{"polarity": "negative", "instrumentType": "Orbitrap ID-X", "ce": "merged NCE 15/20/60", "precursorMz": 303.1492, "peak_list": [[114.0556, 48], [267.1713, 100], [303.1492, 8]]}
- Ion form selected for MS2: [M+Cl]-
- Candidate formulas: C7H24N8OS (+1.6 ppm), C14H24N2O3 (+4.1 ppm), C12H26F2N2S (+4.9 ppm); 4 CHNOPSFCl formulas within 5 ppm
- Which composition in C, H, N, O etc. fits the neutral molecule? C14H24N2O3
- Major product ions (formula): 267.1713 C14H23N2O3-; 114.0556 C5H8NO2-
- Which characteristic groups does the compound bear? carboxylic acid, urea
- SMILES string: CC(NC(=O)NC1CC(C(=O)O)C1)C1CCCCC1
